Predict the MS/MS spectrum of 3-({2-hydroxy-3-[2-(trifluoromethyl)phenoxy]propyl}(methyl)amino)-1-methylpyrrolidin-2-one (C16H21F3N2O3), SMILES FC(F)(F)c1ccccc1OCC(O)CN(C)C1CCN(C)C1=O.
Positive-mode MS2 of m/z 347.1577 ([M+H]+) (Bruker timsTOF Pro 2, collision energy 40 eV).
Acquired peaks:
strong (>30%): 113.108 [C6H13N2+] 141.103 [C7H13N2O+] 167.119 276.121 [C13H17F3NO2+]
medium (5-30%): 70.066 [C4H8N+] 72.081 [C4H10N+] 110.061 126.092 [C7H12NO+]
